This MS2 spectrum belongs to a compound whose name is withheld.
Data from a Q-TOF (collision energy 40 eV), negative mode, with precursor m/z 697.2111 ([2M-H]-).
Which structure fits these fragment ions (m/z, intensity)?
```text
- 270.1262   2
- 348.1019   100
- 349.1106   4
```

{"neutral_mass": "349.1096", "formula": "C16H19N3O4S", "rdbe": "9", "smiles": "CS(=O)(=O)NC1CCCN(C(=O)c2cc(O)nc3ccccc23)C1"}
